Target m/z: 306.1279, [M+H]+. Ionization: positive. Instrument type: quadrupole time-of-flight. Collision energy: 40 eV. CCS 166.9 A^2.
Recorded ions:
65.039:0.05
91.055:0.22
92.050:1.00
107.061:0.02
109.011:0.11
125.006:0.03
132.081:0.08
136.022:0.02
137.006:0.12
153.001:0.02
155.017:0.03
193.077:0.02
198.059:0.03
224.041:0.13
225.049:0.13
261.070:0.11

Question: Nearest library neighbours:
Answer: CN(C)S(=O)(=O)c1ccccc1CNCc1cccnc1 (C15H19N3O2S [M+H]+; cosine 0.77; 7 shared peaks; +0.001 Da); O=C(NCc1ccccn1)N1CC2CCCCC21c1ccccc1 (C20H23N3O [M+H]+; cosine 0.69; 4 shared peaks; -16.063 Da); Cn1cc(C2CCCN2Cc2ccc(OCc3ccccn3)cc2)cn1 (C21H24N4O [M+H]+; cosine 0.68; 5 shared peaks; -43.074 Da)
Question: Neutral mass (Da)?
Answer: 305.1198
Question: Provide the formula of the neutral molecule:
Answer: C15H19N3O2S
Question: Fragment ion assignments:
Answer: 137.006 C7H5OS+; 92.050 C6H6N+; 91.055 C7H7+
Question: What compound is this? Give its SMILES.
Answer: CN(C)S(=O)(=O)c1ccccc1CNCc1ccccn1
